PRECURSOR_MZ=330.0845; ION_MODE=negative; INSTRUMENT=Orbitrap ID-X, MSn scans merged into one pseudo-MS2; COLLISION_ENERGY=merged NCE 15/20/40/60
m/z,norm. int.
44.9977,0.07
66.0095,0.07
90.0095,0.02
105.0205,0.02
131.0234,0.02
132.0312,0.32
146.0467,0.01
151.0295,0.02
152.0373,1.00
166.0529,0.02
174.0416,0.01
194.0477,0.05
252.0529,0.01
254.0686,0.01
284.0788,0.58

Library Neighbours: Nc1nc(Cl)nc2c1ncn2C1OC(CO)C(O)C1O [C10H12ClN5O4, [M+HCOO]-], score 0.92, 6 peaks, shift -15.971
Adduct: [M+HCOO]-
Candidate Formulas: C11H13F2N5S (+1.1 ppm), C10H20FNO3S2 (-2.0 ppm), C7H17Cl2N7O (-3.0 ppm), C10H12FN5O4 (-3.6 ppm), C8H11F4N5O2 (+4.9 ppm); 13 CHNOPSFCl formulas within 5 ppm
Formula: C10H12FN5O4
Class: Purine nucleosides
Smiles: Nc1nc(F)nc2c1ncn2C1OC(CO)C(O)C1O
Name: Fludarabine
